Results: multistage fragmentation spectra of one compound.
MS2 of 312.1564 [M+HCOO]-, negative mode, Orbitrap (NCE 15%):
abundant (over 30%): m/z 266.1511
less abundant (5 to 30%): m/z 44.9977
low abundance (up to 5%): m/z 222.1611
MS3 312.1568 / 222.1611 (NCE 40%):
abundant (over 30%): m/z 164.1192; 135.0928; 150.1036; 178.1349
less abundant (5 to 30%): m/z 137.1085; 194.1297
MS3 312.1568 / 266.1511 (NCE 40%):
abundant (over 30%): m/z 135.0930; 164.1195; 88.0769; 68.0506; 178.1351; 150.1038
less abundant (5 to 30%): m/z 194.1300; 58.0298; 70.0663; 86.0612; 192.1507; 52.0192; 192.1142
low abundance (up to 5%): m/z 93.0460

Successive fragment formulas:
C14H22N3O5-, minus C2H2O4 gives C12H20N3O-
C14H22N3O5-, minus CH2O2 gives C13H20N3O3-
Determine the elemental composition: C13H21N3O3
What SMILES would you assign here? CCN(CCO)c1cc(C(C)(C)C)nc(C(=O)O)n1
